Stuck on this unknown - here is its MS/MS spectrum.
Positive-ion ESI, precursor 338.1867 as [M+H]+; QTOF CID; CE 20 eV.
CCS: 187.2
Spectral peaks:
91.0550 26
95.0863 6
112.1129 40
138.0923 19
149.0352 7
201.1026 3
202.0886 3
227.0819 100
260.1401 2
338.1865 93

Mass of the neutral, [M+H]+ basis: 338.1867 - 1.0073 = 337.1794 Da
Formula: C20H23N3O2, +1.2 ppm, RDBE 11 (one of 30 candidates at 10 ppm).
Fragment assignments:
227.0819 C13H11N2O2+, loss of C7H13N
149.0352 C7H5N2O2+, loss of C13H19N
138.0923 C8H12NO+, loss of C12H12N2O
112.1129 C7H14N+, loss of C13H10N2O2
91.0550 C7H7+, loss of C13H17N3O2; benzyl/tropylium
Putative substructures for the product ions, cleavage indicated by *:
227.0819 *C(=O)Nc1ccnc(OCc2ccccc2)c1
149.0352 *COc1cc(NC(*)=O)ccn1
138.0923 *C(=O)N1CCCC2(CC2)C1
112.1129 *N1CCCC2(CC2)C1
Matched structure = N-[2-(benzyloxy)pyridin-4-yl]-5-azaspiro[2.5]octane-5-carboxamide, C20H23N3O2, O=C(Nc1ccnc(OCc2ccccc2)c1)N1CCCC2(CC2)C1
